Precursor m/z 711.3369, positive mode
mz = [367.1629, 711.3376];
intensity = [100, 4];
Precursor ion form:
[2M+Na]+
Provide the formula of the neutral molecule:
C19H24N2O4
Instrument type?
Bruker timsTOF Pro 2
Collision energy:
20/40/60 eV combined
Collision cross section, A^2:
262.9
